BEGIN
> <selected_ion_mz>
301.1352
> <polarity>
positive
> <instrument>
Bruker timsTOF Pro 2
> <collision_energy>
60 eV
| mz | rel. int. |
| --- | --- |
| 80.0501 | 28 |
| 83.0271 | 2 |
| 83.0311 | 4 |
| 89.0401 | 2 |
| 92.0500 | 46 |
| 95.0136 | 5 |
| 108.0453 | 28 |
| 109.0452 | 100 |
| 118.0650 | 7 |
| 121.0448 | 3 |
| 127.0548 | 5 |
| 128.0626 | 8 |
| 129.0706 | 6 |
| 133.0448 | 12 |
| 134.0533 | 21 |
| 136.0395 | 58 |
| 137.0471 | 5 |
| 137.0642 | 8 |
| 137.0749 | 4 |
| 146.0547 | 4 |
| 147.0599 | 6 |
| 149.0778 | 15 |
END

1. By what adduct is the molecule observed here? [M+H]+
2. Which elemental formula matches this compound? C17H17FN2O2
3. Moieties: amide, benzene ring, pyridine, aryl fluoride
4. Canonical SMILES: Cc1cc(=O)c(C(=O)N2CCc3ccc(F)cc3C2C)c[nH]1
